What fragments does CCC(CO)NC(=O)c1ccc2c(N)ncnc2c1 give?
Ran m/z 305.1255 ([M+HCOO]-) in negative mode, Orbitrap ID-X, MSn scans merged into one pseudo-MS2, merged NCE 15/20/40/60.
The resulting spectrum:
Product m/z	41.998	117.046	143.049	144.057	213.078	229.109	259.120
Abund	7	15	7	50	6	3	100
annotation	CNO-	-	C8H5N3-	C8H6N3-	C11H9N4O-	C12H13N4O-	C13H15N4O2-
